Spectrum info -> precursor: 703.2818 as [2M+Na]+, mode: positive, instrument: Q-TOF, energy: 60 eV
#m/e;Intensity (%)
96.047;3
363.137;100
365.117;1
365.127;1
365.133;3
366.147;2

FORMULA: C16H24N2O4S
GROUPS: amide, methoxy, sulfonamide, benzene ring, piperidine
SMILES: S(C)(=O)(=O)N1CCC(C(=O)NCc2ccccc2COC)CC1
